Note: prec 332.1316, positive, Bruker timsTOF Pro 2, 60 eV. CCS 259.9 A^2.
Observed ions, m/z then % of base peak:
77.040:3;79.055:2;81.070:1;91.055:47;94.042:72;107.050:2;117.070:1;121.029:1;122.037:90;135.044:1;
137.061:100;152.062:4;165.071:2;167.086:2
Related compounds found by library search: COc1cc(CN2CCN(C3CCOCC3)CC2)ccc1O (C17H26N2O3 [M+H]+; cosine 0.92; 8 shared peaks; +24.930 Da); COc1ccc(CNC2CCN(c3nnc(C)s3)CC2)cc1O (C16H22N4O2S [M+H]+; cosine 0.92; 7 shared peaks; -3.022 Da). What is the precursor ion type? [M+H]+. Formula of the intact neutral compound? C18H21NO3S. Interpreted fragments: 137.061 C8H9O2+, 122.037 C7H6O2+, 94.042 C6H6O+, 91.055 C7H7+, 77.040 C6H5+. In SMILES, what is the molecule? C(C)(SCc1ccccc1)C(=O)NCc1ccc(O)c(OC)c1. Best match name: 2-(benzylsulfanyl)-N-[(4-hydroxy-3-methoxyphenyl)methyl]propanamide.
